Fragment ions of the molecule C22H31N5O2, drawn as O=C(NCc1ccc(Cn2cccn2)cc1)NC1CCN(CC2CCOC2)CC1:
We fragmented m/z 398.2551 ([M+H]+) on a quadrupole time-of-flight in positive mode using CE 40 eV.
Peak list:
tall: [211.144 [C11H19N2O2+] 98.097 [C6H12N+]]
medium: [330.218 [C19H28N3O2+] 229.134 [C14H17N2O+] 185.165 [C10H21N2O+] 171.092 [C11H11N2+] 168.139 [C10H18NO+] 139.087 [C7H11N2O+] 120.081 [C8H10N+]]
short: [166.123 [C10H16NO+] 96.081 [C6H10N+] 70.066 [C4H8N+]]
Ion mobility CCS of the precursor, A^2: 190.0
